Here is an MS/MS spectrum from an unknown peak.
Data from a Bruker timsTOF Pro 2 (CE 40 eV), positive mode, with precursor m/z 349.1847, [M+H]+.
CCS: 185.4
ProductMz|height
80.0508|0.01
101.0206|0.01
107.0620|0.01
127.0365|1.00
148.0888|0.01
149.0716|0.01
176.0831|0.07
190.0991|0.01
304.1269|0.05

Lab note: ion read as [M+H]+, so M = 349.1847 - 1.0073 = 348.1774 Da.
Accurate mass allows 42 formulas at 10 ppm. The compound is C18H22F2N4O (+3.6 ppm, 9 rings plus double bonds).
Main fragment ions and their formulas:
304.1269 C16H16F2N3O+, loss of dimethylamine or ethylamine (C2H7N)
176.0831 C9H10N3O+, loss of C9H13F2N
127.0365 C7H5F2+, loss of C11H18N4O
Possible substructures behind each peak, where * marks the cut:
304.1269 *CCN(Cc1ccc(F)c(F)c1)C(=O)c1ccnc(NC)c1
127.0365 *Cc1ccc(F)c(F)c1
So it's CNc1cc(C(=O)N(CCN(C)C)Cc2ccc(F)c(F)c2)ccn1, which fits C18H22F2N4O.
